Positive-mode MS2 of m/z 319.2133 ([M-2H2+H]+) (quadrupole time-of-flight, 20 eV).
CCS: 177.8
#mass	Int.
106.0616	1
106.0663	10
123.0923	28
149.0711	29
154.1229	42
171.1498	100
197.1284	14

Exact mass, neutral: 322.2369. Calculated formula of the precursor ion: C17H27N4O2+. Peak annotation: 197.1284 C10H17N2O2+; 171.1498 C9H19N2O+; 154.1229 C9H16NO+; 149.0711 C8H9N2O+; 123.0923 C7H11N2+. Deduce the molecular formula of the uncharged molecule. C17H30N4O2. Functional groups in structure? amide, secondary amine, pyrazole. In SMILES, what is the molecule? CCn1cc(C2OCCC2CNC(C)C(=O)NCC(C)C)cn1.
